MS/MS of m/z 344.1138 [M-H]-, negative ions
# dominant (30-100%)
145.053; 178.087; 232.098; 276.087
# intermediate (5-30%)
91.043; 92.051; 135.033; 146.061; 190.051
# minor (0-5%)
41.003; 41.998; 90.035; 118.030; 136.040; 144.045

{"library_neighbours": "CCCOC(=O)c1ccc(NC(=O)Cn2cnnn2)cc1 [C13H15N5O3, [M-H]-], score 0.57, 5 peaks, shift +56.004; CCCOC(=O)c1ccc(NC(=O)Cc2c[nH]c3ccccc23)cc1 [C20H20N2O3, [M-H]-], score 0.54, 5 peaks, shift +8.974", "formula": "C18H19NO6", "smiles": "CCCOC(=O)c1ccc(NC(=O)C2C3C=CC(O3)C2C(=O)O)cc1", "name": "3-{[4-(propoxycarbonyl)anilino]carbonyl}-7-oxabicyclo[2.2.1]hept-5-ene-2-carboxylic acid", "instrument": "Orbitrap ID-X, MSn scans merged into one pseudo-MS2", "collision_energy": "merged NCE 15/20/40/60"}
